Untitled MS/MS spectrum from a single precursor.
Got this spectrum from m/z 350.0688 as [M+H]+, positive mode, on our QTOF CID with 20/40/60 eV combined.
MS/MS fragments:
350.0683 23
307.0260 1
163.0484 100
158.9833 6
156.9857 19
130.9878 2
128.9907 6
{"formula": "C14H12ClF4N3O", "smiles": "CN(Cc1nccn1CC(F)(F)F)C(=O)c1cc(Cl)ccc1F"}
